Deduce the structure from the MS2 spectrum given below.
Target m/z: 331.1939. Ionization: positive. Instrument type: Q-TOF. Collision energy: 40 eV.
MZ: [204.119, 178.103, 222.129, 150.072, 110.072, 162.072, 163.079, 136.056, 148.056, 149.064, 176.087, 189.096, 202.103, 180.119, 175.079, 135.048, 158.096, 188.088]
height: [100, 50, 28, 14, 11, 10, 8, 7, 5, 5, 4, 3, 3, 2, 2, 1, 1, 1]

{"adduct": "[M+H]+", "neutral_mass": "330.1856", "precursor_ion": "C18H24FN4O+", "fragments": "222.129 C13H17FNO+; 204.119 C13H15FN+; 178.103 C11H13FN+", "formula": "C18H23FN4O", "groups": "alcohol; aniline nitrogen; benzene ring; piperidine; pyrimidine; aryl fluoride", "smiles": "Cc1nccc(NC(C)c2cc(F)ccc2N2CCC(O)CC2)n1", "name": "1-(4-fluoro-2-{1-[(2-methylpyrimidin-4-yl)amino]ethyl}phenyl)piperidin-4-ol"}
